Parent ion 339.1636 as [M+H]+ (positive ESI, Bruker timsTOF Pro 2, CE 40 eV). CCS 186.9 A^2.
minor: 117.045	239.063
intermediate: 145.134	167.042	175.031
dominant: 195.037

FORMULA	C16H20F2N4O2
GROUPS	amide; alcohol; tertiary amine; benzene ring; piperazine; imidazole
SMILES	CC1CN(CCO)CCN1C(=O)c1ccc2[nH]c(C(F)F)nc2c1
